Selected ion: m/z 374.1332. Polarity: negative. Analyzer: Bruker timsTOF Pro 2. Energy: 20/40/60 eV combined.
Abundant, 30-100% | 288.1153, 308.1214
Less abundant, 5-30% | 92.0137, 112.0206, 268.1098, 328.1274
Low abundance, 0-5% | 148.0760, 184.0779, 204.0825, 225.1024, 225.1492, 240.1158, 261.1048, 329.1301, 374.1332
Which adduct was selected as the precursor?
[M+HCOO]-
Proposed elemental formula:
C15H18F3N3O2
Which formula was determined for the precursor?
C16H19F3N3O4-
Output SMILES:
CNC(=O)c1ccc(CN2CC(C(N)=O)C(C(F)(F)F)C2)cc1
